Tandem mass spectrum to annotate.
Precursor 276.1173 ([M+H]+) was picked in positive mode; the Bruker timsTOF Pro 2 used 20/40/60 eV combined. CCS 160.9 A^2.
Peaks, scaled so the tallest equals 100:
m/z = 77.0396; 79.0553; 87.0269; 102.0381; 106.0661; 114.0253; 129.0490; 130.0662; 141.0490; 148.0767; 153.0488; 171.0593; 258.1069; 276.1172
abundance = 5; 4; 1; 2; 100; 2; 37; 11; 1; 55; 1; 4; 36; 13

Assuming [M+H]+, what neutral mass results? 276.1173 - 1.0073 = 275.1100 Da.
Filtering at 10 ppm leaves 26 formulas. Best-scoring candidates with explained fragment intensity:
C11H18FN3O2S -1.3 ppm, 96%
C8H16F3N3O4 +2.7 ppm, 77%
C14H17N3OS +2.9 ppm, 100%
C12H19FNO3P +5.0 ppm, 79%
C16H18ClNO +8.5 ppm, 81%
Since C14H17N3OS explains more fragment intensity than any rival, it was chosen (+2.9 ppm, RDBE 8).
Working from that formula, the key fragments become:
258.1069 C14H16N3S+, loss of water (H2O)
148.0767 C9H10NO+, loss of C5H8N2S
130.0662 C9H8N+, loss of C5H10N2OS
129.0490 C5H9N2S+, loss of C9H9NO
106.0661 C7H8N+, loss of C7H10N2OS
Everything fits CCc1cnc(NCc2ccccc2NC(C)=O)s1, a C14H17N3OS molecule.
